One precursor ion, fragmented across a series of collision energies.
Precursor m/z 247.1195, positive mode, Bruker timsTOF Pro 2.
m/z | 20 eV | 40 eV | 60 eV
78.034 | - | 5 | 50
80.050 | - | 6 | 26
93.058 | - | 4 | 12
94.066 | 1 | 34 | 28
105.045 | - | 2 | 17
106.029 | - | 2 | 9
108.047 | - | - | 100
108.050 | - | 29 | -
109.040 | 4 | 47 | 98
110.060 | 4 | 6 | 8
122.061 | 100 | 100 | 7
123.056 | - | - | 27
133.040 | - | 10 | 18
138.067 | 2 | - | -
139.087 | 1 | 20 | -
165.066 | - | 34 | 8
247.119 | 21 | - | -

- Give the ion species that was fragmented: [M+H]+
- Annotated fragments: 165.066 C8H9N2O2+, 139.087 C7H11N2O+, 133.040 C7H5N2O+, 123.056 C6H7N2O+, 122.061 C7H8NO+, 109.040 C5H5N2O+, 105.045 C6H5N2+, 94.066 C6H8N+
- Which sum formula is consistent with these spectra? C12H14N4O2
- Annotation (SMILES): COc1ccc(CNC(=O)c2cc(C)n[nH]2)cn1
- Name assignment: N-[(6-methoxypyridin-3-yl)methyl]-3-methyl-1H-pyrazole-5-carboxamide
